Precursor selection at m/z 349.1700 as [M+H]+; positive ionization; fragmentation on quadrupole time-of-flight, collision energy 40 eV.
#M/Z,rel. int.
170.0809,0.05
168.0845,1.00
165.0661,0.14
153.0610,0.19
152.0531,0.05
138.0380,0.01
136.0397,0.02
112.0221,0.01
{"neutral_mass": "348.1620", "precursor_ion": "C17H25N4O2S+", "formula": "C17H24N4O2S", "rdbe": "8", "smiles": "Cc1nn(C)c(=O)c(C(=O)NC(C)c2nc(C(C)(C)C)cs2)c1C"}
